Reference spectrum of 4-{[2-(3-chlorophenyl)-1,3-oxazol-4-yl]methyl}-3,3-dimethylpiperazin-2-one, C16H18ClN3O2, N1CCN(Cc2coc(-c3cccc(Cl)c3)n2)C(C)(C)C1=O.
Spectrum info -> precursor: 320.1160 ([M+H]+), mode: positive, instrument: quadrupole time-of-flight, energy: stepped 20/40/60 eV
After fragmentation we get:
S [over 30%]: [102.047	137.016	192.021 [C10H7ClNO+]	292.121 [C15H19ClN3O+]]
M [5 to 30%]: [101.039	164.027 [C9H7ClN+]	235.063 [C12H12ClN2O+]	320.117 [C16H19ClN3O2+]]
W [up to 5%]: [75.023 [C6H3+]	112.076 [C6H10NO+]	302.106 [C16H17ClN3O+]]
CCS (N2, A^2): 177.3
